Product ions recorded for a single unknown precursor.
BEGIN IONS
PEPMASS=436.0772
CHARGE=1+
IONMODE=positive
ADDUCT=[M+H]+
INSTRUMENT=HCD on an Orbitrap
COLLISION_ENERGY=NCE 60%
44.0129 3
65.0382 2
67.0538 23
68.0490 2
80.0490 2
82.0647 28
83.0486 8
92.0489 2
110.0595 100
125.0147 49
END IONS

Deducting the [M+H]+ adduct from the precursor gives 436.0772 - 1.0073 = 435.0699 Da.
Formula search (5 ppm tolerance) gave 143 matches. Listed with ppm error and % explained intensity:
C13H14F5N3O8 -0.4 ppm, 100%
C13H17N5O10S +0.7 ppm, 100%
C21H19ClFNO4S -1.9 ppm, 100%
Tied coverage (C21H19ClFNO4S / C13H14F5N3O8). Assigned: C21H19ClFNO4S | -1.9 ppm | RDBE 12
Key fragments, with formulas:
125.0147 C7H6Cl+, loss of C14H14FNO4S; chlorobenzyl
110.0595 C6H8NO+, loss of C15H12ClFO3S
83.0486 C5H7O+, loss of C16H13ClFNO3S
82.0647 C5H8N+, loss of C16H12ClFO4S
67.0538 C5H7+, loss of C16H13ClFNO4S
Candidate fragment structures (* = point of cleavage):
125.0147 *Cc1ccc(Cl)cc1
110.0595 *NCC(*)c1ccco1
83.0486 *C(*)c1ccco1
All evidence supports C21H19ClFNO4S with the connectivity Cc1cc(S(=O)(=O)C(CNC(=O)Cc2ccc(Cl)cc2)c2ccco2)ccc1F.
